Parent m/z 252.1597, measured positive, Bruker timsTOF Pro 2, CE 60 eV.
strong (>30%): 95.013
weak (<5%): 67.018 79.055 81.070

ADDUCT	[M+H]+
CANDIDATE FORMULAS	C14H21NO3 (+1.1 ppm), C7H21N7OS (-1.6 ppm), C7H18FN7O2 (+7.3 ppm), C12H18FN5 (-8.8 ppm); 8 CHNOPSFCl formulas within 10 ppm
FORMULA	C14H21NO3
FRAGMENTS	95.013 C5H3O2+
GROUPS	amide, furan
SMILES	CC(C)(C)C1OCCC1CNC(=O)c1ccco1
